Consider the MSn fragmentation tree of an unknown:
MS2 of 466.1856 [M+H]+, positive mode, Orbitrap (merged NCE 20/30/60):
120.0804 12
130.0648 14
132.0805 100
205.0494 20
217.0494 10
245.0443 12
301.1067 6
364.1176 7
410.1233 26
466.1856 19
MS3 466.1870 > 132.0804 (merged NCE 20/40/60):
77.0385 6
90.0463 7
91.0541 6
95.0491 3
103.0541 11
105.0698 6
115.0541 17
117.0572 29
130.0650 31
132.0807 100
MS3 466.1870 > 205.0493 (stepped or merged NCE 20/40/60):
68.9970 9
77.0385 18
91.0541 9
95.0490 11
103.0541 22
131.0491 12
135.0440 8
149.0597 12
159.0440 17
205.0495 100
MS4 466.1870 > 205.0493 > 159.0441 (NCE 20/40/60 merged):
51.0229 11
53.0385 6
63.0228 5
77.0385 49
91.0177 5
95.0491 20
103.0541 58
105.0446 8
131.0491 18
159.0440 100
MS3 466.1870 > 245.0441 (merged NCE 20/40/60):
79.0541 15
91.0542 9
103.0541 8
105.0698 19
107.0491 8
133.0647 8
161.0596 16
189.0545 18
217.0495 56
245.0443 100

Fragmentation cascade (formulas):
C26H28NO7+ -(C17H18O7)-> C9H10N+
C26H28NO7+ -(C15H19NO3)-> C11H9O4+ -(CH2O2)-> C10H7O2+
C26H28NO7+ -(C13H19NO2)-> C13H9O5+
1. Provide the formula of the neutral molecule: C26H27NO7
2. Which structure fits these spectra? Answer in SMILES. C1CC(C)(C)Oc2cc(OCC(=O)NC(Cc3ccccc3)C(=O)O)c3c(C)cc(=O)oc3c21
